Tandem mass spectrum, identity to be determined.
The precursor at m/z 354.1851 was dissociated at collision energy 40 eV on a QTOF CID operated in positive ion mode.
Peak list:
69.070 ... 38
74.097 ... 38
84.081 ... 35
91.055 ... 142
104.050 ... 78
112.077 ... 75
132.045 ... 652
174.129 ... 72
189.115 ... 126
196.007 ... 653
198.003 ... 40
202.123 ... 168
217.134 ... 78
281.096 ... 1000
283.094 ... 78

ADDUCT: [M+H]+
FORMULA: C17H27N3O3S
SMILES: CCN(CC)S(=O)(=O)NCc1ccc(C(=O)N2CCCCC2)cc1
